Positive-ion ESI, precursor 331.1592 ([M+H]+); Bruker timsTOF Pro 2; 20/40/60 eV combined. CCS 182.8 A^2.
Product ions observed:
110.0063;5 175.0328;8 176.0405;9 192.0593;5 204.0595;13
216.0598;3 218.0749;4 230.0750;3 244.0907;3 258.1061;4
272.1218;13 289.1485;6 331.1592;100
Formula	C17H22N4OS
Smiles	CC(=O)NCC1CCN(c2cc(C)nc(-c3cccs3)n2)CC1
Name	N-({1-[6-methyl-2-(thiophen-2-yl)pyrimidin-4-yl]piperidin-4-yl}methyl)acetamide
